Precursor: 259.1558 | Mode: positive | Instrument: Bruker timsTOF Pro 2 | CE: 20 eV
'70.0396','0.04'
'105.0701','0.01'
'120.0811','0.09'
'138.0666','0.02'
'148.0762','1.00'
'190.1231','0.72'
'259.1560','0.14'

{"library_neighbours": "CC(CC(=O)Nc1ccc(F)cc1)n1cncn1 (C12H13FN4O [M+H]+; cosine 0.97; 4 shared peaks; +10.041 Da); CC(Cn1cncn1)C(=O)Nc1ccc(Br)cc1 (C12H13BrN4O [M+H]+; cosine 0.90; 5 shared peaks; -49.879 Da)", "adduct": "[M+H]+", "neutral_mass": "258.1481", "candidate_formulas": "C6H20ClFN8 (+0.7 ppm), C14H18N4O (+1.8 ppm), C11H19FN4O2 (-2.6 ppm), C13H23ClN2O (-5.3 ppm); 10 CHNOPSFCl formulas within 10 ppm", "formula": "C14H18N4O", "precursor_ion": "C14H19N4O+", "smiles": "Cc1ccc(NC(=O)CC(C)n2cncn2)c(C)c1"}
